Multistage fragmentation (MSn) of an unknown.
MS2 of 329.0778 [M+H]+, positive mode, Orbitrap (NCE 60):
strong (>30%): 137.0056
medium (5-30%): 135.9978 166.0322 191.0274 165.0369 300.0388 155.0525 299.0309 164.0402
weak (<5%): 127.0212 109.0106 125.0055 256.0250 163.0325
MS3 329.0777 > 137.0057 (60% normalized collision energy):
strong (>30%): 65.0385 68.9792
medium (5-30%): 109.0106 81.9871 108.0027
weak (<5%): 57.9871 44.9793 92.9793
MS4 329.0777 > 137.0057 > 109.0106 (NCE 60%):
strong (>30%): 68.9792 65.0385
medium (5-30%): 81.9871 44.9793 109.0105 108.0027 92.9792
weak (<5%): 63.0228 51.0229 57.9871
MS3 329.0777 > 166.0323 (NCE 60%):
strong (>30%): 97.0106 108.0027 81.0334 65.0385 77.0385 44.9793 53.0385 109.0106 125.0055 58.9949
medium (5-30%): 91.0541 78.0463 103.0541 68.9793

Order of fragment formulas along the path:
C17H17N2OS2+ -(C10H12N2S)-> C7H5OS+ -(CO)-> C6H5S+
C17H17N2OS2+ -(C9H9NS)-> C8H8NOS+
Question: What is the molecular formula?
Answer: C17H16N2OS2
Question: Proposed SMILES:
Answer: CCSc1cccc(C(=O)Nc2ccc3nc(C)sc3c2)c1
